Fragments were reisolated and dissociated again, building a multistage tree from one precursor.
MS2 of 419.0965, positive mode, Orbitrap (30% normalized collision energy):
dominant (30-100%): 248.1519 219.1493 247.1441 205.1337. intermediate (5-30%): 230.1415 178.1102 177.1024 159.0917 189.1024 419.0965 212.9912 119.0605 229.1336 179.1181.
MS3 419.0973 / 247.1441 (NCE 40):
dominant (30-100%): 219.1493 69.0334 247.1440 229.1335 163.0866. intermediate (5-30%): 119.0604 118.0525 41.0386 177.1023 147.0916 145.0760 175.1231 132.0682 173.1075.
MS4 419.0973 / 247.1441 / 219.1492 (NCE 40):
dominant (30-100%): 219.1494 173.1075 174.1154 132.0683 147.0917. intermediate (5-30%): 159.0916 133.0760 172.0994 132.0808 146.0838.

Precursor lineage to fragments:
C20H24BrN2O3+, minus C6H5BrO gives C14H19N2O2+, minus CO gives C13H19N2O+
Precursor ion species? [M+H]+
Top-ranked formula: C20H23BrN2O3
Inferred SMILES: CC(C)(Oc1ccc(Br)cc1)C(=O)Nc1ccccc1N1CCOCC1
Which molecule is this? 2-(4-bromophenoxy)-2-methyl-N-(2-morpholin-4-ylphenyl)propanamide
